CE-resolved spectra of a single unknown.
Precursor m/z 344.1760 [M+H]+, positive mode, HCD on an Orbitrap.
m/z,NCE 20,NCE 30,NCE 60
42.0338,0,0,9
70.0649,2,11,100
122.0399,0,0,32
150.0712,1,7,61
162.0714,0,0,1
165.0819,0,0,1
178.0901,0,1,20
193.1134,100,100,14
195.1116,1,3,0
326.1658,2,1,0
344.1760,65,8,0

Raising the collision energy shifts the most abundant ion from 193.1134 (C11H14FN2+) to 70.0649 (C4H8N+).
FORMULA: C19H22FN3O2
SMILES: Cc1ccc(O)c(NC(=O)CN2CCN(c3ccc(F)cc3)CC2)c1
